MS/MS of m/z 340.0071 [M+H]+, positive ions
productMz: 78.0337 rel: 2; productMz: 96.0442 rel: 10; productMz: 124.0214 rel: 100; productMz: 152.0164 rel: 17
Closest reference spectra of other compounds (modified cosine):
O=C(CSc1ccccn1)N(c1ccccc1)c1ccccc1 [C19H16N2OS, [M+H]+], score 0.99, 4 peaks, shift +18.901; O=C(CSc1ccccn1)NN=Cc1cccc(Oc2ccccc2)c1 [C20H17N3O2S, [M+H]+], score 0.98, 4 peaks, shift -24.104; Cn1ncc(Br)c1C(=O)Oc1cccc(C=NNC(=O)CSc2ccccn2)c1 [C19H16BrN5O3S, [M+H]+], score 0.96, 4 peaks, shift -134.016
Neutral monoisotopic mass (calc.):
339.0000
Formula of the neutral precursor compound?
C14H11Cl2N3OS
What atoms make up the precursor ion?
C14H12Cl2N3OS+
Degree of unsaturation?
10
Assigned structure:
c1cc(C=NNC(=O)CSc2ccccn2)cc(Cl)c1Cl
Which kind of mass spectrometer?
Orbitrap ID-X
CE:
NCE 60%
